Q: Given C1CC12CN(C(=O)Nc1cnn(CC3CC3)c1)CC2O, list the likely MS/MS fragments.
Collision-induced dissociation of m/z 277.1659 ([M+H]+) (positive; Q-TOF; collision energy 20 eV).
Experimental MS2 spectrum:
[277.166]=100 (C14H21N4O2+)
[96.081]=87 (C6H10N+)
[223.120]=69 (C10H15N4O2+)
[164.083]=66 (C8H10N3O+)
[205.109]=28 (C10H13N4O+)
[259.156]=13 (C14H19N4O+)
[114.092]=10 (C6H12NO+)
[122.036]=3 (C5H4N3O+)
[94.065]=3 (C6H8N+)
[122.060]=3 (C7H8NO+)
[110.036]=2 (C4H4N3O+)
[235.120]=2 (C11H15N4O2+)
CCS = 174.3
